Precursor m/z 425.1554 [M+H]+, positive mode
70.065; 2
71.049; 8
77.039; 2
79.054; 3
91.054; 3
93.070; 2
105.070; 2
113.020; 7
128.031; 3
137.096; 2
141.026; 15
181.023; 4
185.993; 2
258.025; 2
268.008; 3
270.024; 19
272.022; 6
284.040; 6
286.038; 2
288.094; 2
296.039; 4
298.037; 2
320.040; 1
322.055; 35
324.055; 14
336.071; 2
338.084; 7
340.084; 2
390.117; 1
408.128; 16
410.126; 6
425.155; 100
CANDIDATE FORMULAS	C20H23ClF2N4O2 (+0.9 ppm), C19H26FN4O2PS (-4.0 ppm), C17H29O10P (-4.0 ppm), C14H23F3N8S2 (+9.9 ppm); 213 CHNOPSFCl formulas within 10 ppm
FORMULA	C20H23ClF2N4O2
FRAGMENTS	408.128 C20H21ClF2N3O2+, 322.055 C15H11ClF2N3O+, 296.039 C13H9ClF2N3O+, 284.040 C12H9ClF2N3O+, 270.024 C11H7ClF2N3O+, 268.008 C11H5ClF2N3O+, 113.020 C6H3F2+, 71.049 C4H7O+
RDBE	10
NAME	5-[4-(3-aminooxan-2-yl)piperidin-1-yl]-4-chloro-2-(2,4-difluorophenyl)-2,3-dihydropyridazin-3-one
SMILES	C1CC(C2OCCCC2N)CCN1c1cnn(-c2ccc(F)cc2F)c(=O)c1Cl
INSTRUMENT	Bruker timsTOF Pro 2
COLLISION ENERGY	stepped 20/40/60 eV
CCS	199.7
